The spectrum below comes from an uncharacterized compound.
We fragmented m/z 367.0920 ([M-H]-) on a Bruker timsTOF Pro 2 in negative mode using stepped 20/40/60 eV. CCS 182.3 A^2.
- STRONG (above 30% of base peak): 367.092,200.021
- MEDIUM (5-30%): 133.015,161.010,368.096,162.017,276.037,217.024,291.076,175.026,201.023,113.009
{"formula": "C17H15F3N2O4", "smiles": "COC(=O)C(Cc1ccccc1)NC(=O)c1ccc(C(F)(F)F)[nH]c1=O", "name": "methyl (2S)-2-{[2-oxo-6-(trifluoromethyl)-1,2-dihydropyridin-3-yl]formamido}-3-phenylpropanoate"}
